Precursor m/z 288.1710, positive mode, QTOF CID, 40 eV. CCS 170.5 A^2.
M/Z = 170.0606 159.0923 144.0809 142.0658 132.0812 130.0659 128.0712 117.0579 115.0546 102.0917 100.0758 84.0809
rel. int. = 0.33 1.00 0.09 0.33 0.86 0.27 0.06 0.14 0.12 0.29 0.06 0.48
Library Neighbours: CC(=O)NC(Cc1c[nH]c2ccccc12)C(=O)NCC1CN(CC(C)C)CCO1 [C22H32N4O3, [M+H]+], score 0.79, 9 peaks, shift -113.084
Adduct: [M+H]+
Candidate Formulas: C9H21N9S (-1.2 ppm), C16H21N3O2 (+1.2 ppm), C13H25ClF3N (+3.3 ppm), C11H22ClN7 (+4.2 ppm), C11H21F4N3O (+5.7 ppm); 14 CHNOPSFCl formulas within 10 ppm
Formula: C16H21N3O2
Diagnostic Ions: 159.0923 = tryptophan immonium, 130.0659 = indolylmethyl (quinolinium), 84.0809 = tetrahydropyridinium (piperidine type)
Groups: amide, alcohol, primary amine, benzene ring, indole, piperidine
Smiles: c1cccc2c(CC(N)C(=O)N3CCCC(O)C3)c[nH]c12
